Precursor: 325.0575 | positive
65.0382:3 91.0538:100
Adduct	[M+H]+
Candidate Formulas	C16H12N4S2 (-0.4 ppm), C8H14F2O11 (-0.6 ppm), C21H6F2N2 (+1.0 ppm), C18H7F3N2O (-2.5 ppm); 48 CHNOPSFCl formulas within 5 ppm
Formula	C16H12N4S2
Groups	benzene ring; thiazole
Smiles	c1ccc(CNc2nc(-c3ccc4nsnc4c3)cs2)cc1
Instrument	Orbitrap ID-X
Collision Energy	NCE 60%
